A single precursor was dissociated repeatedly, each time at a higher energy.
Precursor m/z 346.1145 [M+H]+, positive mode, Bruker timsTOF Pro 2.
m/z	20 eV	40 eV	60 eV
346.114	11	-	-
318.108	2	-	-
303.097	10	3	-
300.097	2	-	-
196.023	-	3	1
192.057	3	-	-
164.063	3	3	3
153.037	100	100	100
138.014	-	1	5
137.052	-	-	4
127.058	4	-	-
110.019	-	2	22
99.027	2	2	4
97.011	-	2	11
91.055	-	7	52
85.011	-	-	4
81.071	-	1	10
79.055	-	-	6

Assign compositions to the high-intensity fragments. 153.037 C8H9OS+. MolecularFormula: C16H16FN5OS. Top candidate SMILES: CCc1cc(C(=O)Nc2cc(-n3nnnc3C)ccc2F)sc1C. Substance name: 4-ethyl-N-[2-fluoro-5-(5-methyl-1H-1,2,3,4-tetrazol-1-yl)phenyl]-5-methylthiophene-2-carboxamide.
